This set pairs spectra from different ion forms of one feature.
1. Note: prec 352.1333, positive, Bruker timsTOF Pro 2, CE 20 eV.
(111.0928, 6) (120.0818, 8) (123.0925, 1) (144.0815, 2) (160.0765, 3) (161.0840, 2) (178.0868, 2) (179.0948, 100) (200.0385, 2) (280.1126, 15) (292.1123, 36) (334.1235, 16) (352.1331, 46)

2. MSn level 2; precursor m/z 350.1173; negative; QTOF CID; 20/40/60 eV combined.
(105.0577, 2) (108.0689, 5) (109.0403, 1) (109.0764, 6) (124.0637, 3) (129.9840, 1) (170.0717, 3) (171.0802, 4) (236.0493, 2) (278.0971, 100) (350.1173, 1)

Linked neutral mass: 351.1260 from 352.1333 as [M+H]+; 351.1246 from 350.1173 as [M-H]-
1. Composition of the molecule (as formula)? C16H21N3O4S
2. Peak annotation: from the [M-H]- precursor, 278.0971 C13H16N3O2S-, 109.0764 C6H9N2-, 108.0689 C6H8N2-
3. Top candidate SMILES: Cc1ccc(N(CCC(=O)O)S(=O)(=O)c2cn(C(C)C)cn2)cc1
